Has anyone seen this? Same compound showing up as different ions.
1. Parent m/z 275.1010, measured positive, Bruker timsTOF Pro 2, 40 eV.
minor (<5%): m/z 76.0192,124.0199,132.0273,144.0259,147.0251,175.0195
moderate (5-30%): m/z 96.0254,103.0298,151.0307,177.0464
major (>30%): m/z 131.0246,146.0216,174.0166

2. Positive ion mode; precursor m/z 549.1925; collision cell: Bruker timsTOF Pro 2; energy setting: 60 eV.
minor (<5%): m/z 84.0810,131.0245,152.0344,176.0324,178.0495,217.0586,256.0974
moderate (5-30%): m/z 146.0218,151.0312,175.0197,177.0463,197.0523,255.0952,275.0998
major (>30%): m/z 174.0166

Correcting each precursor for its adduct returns 274.0937 from 275.1010 as [M+H]+, 274.0926 from 549.1925 as [2M+H]+.
Question: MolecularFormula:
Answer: C12H13F3N2O2
Question: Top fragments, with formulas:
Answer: from the [M+H]+ precursor, 177.0464 C9H6FN2O+, 174.0166 C7H3F3NO+, 151.0307 C7H4FN2O+, 146.0216 C6H3F3N+
Question: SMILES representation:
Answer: CC1COCCN1C(=O)c1cccnc1C(F)(F)F
